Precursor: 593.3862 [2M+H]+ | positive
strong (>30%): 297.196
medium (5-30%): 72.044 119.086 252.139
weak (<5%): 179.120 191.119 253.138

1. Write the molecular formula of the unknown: C19H24N2O
2. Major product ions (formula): 252.139 C17H18NO+; 179.120 C10H15N2O+; 119.086 C9H11+; 72.044 C3H6NO+
3. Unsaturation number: 9
4. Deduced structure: Cc1ccc(CCNc2cc(C(=O)N(C)C)ccc2C)cc1
5. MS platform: Bruker timsTOF Pro 2
6. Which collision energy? 40 eV
7. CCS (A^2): 247.4
